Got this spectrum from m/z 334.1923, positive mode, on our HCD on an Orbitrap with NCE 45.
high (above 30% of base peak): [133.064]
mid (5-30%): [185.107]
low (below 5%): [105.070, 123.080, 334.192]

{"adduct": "[M+H]+", "candidate_formulas": "C19H28NO2P (-2.2 ppm), C21H23N3O (+2.7 ppm), C11H24FN9S (-2.8 ppm), C20H28ClNO (-2.8 ppm); 15 CHNOPSFCl formulas within 5 ppm", "formula": "C21H23N3O", "precursor_ion": "C21H24N3O+", "fragments": "185.107 C12H13N2+; 133.064 C9H9O+", "groups": "amide; benzene ring; piperidine; imidazole", "smiles": "Cc1ccc(C(=O)N2CCCC(c3nc4ccccc4[nH]3)C2)cc1C"}
